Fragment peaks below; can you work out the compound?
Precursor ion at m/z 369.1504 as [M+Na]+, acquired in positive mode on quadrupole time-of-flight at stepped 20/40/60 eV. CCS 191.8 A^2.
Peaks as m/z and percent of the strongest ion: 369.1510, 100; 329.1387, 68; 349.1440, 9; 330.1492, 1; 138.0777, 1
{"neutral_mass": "346.1605", "precursor_ion": "C18H20F2N4NaO+", "fragments": "349.1440 C18H19FN4NaO+; 329.1387 C18H18N4NaO+", "neutral_losses": "FH (hydrogen fluoride) to 349.1440", "formula": "C18H20F2N4O", "rdbe": "10", "groups": "urea, benzene ring, pyrazole", "smiles": "Cc1ccccc1-n1ncc(NC(=O)NC23CCCC2C3)c1C(F)F"}
